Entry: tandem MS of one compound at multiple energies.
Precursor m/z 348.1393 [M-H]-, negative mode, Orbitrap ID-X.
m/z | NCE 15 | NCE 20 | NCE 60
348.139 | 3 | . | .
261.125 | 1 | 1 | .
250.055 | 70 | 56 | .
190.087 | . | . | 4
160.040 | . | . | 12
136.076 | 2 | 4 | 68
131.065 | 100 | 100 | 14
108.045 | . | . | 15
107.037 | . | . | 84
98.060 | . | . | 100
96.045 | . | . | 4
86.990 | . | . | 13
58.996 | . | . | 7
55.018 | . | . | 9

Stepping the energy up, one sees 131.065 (C5H11N2S-) lose its lead to 98.060 (C5H8NO-).
{"fragments": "250.055 C12H12NO3S-, 160.040 C9H6NO2-, 136.076 C8H10NO-, 131.065 C5H11N2S-, 108.045 C6H6NO-, 107.037 C6H5NO-, 98.060 C5H8NO-, 86.990 C3H3OS-", "formula": "C17H23N3O3S", "smiles": "CCN=C1SC(C(=O)Nc2cccc(OCC)c2)CC(=O)N1CC"}
